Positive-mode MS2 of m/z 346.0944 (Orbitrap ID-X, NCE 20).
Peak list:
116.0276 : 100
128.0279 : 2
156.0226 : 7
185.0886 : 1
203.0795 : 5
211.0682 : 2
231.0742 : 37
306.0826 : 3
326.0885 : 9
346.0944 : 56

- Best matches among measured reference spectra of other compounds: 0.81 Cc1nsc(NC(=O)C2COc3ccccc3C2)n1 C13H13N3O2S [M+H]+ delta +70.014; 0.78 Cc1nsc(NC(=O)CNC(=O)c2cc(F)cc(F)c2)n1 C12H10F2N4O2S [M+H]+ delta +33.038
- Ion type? [M+H]+
- Exact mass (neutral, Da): 345.0871
- Formula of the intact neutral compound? C13H14F3N5OS
- Main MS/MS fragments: 326.0885 C13H14F2N5OS+; 231.0742 C10H10F3N2O+; 203.0795 C9H10F3N2+; 156.0226 C5H6N3OS+; 116.0276 C3H6N3S+
- Enter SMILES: C1CCCc2c(C(F)(F)F)nn(CC(=O)Nc3nnc(C)s3)c21
